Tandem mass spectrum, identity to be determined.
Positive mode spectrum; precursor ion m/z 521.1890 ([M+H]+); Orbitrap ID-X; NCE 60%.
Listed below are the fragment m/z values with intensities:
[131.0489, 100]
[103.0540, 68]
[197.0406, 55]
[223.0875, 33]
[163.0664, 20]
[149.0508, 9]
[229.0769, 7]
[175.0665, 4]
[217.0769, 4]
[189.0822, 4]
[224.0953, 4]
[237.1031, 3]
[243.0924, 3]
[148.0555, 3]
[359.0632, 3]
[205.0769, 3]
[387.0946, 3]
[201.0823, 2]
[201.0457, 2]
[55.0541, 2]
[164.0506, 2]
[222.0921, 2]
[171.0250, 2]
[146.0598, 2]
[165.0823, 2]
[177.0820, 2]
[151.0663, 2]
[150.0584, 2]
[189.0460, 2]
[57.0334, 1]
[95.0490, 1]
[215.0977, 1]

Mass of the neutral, [M+H]+ basis: 521.1890 - 1.0073 = 520.1817 Da
For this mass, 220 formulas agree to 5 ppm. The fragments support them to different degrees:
C22H26F2N8O3S +0.1 ppm, 100%
C24H29F5N2O3S -0.3 ppm, 100%
C24H32N4O5S2 +0.6 ppm, 99%
C26H27F3N2O6 -0.8 ppm, 100%
C21H28ClF3N6O4 +0.9 ppm, 100%
Equal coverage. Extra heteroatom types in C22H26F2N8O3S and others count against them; C26H27F3N2O6 stands (-0.8 ppm, RDBE 13).
Fragments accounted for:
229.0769 C13H10FN2O+, loss of C13H18F2O5
223.0875 C11H12FN2O2+, loss of C15H16F2O4
197.0406 C10H7F2O2+, loss of C16H21FN2O4
131.0489 C9H7O+, loss of C17H21F3N2O5
103.0540 C8H7+, loss of C18H21F3N2O6
Which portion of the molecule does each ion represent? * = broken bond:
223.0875 *Nc1cc2cc(*)n(CC(O)CO)c2cc1F
197.0406 *C1(c2ccc3c(c2)OC(F)(F)O3)CC1
Superclass/class: Organoheterocyclic compounds > Indoles and derivatives > N-alkylindoles
The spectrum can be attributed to Tezacaftor, C26H27F3N2O6, CC(C)(CO)c1cc2cc(NC(=O)C3(c4ccc5c(c4)OC(F)(F)O5)CC3)c(F)cc2n1CC(O)CO.
